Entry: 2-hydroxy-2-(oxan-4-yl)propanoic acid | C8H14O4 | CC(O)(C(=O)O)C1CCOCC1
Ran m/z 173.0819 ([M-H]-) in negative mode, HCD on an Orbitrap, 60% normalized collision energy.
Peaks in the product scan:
97.065, 100 / 59.013, 56 / 41.003, 39 / 127.076, 19 / 83.050, 5 / 69.034, 4 / 125.060, 2 / 55.018, 2
